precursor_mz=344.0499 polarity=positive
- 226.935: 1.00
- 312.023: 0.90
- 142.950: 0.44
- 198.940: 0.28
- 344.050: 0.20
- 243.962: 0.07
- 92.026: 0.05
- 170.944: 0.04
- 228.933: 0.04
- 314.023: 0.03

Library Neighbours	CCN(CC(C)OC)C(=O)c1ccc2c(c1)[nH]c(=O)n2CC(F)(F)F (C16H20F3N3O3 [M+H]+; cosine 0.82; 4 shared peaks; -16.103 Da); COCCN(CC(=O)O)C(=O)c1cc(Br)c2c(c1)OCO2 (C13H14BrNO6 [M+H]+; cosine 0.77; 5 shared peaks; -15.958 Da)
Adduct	[M+H]+
Formula	C14H18BrNO4
Groups	carboxylic acid; amide; methoxy; benzene ring; aryl bromide
Smiles	COCC(NC(=O)c1cc(Br)cc(C(=O)O)c1)C(C)C
Instrument	Bruker timsTOF Pro 2
Collision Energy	stepped 20/40/60 eV
Ccs	173.6
